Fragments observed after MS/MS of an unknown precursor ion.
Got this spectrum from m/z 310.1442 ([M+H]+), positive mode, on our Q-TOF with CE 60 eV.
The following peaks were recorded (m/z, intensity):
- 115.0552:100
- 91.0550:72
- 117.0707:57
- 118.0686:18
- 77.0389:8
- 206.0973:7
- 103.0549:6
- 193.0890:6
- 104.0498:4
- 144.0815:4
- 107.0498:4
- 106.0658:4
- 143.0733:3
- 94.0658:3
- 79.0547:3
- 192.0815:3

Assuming [M+H]+, subtracting the adduct gives 310.1442 - 1.0073 = 309.1369 Da for the neutral.
Formula: C19H19NO3, +1.4 ppm, RDBE 11 (one of 31 candidates at 10 ppm).
Interpreting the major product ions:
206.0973 C15H12N+, loss of C4H8O3
193.0890 C14H11N+, loss of C5H9O3
144.0815 C10H10N+, loss of C9H10O3
117.0707 C9H9+, loss of C10H11NO3
115.0552 C9H7+, loss of C10H13NO3
104.0498 C7H6N+, loss of C12H14O3
103.0549 C8H7+, loss of C11H13NO3
91.0550 C7H7+, loss of C12H13NO3; benzyl/tropylium
77.0389 C6H5+, loss of C13H15NO3; phenyl
Cleaved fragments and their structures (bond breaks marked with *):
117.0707 *C1(c2ccccc2)CC1
115.0552 *C1(c2ccccc2)CC1
104.0498 *Cc1ccc(N*)cc1
103.0549 *CCc1ccc(*)cc1
Which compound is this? 3-[4-(1-phenylcyclopropaneamido)phenyl]propanoic acid, C19H19NO3, SMILES O=C(O)CCc1ccc(NC(=O)C2(c3ccccc3)CC2)cc1.
